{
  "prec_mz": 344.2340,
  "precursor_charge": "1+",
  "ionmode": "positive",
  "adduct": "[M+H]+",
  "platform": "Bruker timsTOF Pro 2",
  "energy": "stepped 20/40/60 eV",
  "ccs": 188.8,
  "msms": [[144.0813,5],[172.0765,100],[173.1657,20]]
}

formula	C20H29N3O2
name	5-{[3-ethyl-4-(2-methoxyethyl)piperazin-1-yl]methyl}-2-methylquinolin-8-ol
smiles	c1cc(CN2CCN(CCOC)C(CC)C2)c2ccc(C)nc2c1O
